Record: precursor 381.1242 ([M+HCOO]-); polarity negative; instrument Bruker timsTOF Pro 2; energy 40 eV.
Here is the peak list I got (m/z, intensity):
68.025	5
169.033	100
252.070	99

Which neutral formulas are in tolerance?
C15H20N4O3S (+1.1 ppm), C10H15F3N8O2 (-3.0 ppm), C11H20N4O8 (-6.3 ppm), C12H21ClF4N2O2 (+9.6 ppm); 64 CHNOPSFCl formulas within 10 ppm
Suggest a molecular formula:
C15H20N4O3S
Looking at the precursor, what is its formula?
C16H21N4O5S-
Note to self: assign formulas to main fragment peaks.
252.070 C12H14NO3S-; 169.033 C8H9O2S-; 68.025 C2H2N3-
Proposed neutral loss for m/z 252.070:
C4H7N3O2
Structure, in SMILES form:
CCc1ccc(S(=O)(=O)N2CCC(O)(Cn3ccnn3)C2)cc1
